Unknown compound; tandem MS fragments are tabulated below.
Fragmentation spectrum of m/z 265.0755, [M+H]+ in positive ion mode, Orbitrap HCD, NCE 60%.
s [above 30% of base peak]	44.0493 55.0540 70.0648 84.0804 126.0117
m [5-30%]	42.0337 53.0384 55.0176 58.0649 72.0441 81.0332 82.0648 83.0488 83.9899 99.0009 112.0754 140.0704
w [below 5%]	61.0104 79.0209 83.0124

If [M+H]+ is correct, the neutral compound is 265.0755 - 1.0073 = 264.0682 Da.
Exam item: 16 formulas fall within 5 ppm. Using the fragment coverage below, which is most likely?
C11H12N4O2S +0.5 ppm, 100%
C10H14ClFN2O3 +2.0 ppm, 97%
C9H14FN2O4P +2.7 ppm, 97%
C8H13FN4O3S -3.8 ppm, 100%
C8H10F2N4O4 +4.6 ppm, 95%
Fragment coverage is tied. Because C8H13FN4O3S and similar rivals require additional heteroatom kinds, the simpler C11H12N4O2S is chosen (+0.5 ppm; RDBE 8).
The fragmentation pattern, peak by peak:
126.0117 C4H4N3S+, loss of C7H9NO2
84.0804 C5H10N+, loss of C6H3N3O2S; tetrahydropyridinium (piperidine type)
83.0488 C5H7O+, loss of C6H6N4OS
70.0648 C4H8N+, loss of C7H5N3O2S
55.0540 C4H7+, loss of C7H6N4O2S
55.0176 C3H3O+, loss of C8H10N4OS
53.0384 C4H5+, loss of C7H8N4O2S
44.0493 C2H6N+, loss of C9H7N3O2S
42.0337 C2H4N+, loss of C9H9N3O2S
Likely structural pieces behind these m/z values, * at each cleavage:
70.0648 *CCCN(*)C
Structure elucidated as CN1CCCC(c2nc(-c3ccsn3)no2)C1=O; its formula is C11H12N4O2S.
